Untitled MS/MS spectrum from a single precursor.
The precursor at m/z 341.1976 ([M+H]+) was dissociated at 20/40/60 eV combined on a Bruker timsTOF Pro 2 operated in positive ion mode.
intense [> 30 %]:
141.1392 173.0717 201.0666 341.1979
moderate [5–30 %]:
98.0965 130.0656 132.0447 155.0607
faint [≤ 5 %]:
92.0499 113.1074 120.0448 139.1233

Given [M+H]+, one obtains M = 341.1976 - 1.0073 = 340.1903 Da.
Filtering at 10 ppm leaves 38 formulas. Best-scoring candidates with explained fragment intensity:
C11H26ClFN8O +0.3 ppm, 91%
C10H26FN8O2P +0.8 ppm, 93%
C12H24N10S -0.8 ppm, 64%
C19H24N4O2 +1.2 ppm, 100%
C9H22F2N10O2 +2.3 ppm, 93%
With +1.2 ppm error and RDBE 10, C19H24N4O2 fits the fragments better than the alternatives.
Fragment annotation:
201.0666 C11H9N2O2+, loss of C8H16N2
173.0717 C10H9N2O+, loss of C9H16N2O
155.0607 C10H7N2+, loss of C9H18N2O2
141.1392 C8H17N2+, loss of C11H8N2O2
139.1233 C8H15N2+, loss of C11H10N2O2
120.0448 C7H6NO+, loss of C12H19N3O
98.0965 C6H12N+, loss of C13H13N3O2
Cleaved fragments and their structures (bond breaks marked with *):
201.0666 *C(=O)CCc1nc2ccccc2c(=O)[nH]1
173.0717 *CCc1nc2ccccc2c(=O)[nH]1
141.1392 *N1CCCN2CCCC2C1
139.1233 *N1CCCN2CCCC2C1
Taken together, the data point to 2-(3-{octahydro-1H-pyrrolo[1,2-a][1,4]diazepin-2-yl}-3-oxopropyl)-3,4-dihydroquinazolin-4-one (C19H24N4O2; O=C(CCc1nc2ccccc2c(=O)[nH]1)N1CCCN2CCCC2C1).
